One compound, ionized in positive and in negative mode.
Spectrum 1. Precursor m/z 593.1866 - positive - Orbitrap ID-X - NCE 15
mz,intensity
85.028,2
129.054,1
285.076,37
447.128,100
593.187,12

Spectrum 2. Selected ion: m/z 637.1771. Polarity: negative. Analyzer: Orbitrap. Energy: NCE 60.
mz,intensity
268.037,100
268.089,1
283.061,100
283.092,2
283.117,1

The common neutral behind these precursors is 592.1793 from 593.1866 as [M+H]+; 592.1789 from 637.1771 as [M+HCOO]-.
{"formula": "C28H32O14", "fragments": "from the [M+HCOO]- precursor, 283.061 C16H11O5-, 268.037 C15H8O5-", "np_class": "Shikimates and Phenylpropanoids > Flavonoids > Flavones", "smiles": "COc1ccc(-c2cc(=O)c3c(O)cc(OC4OC(COC5OC(C)C(O)C(O)C5O)C(O)C(O)C4O)cc3o2)cc1", "name": "Linarin"}
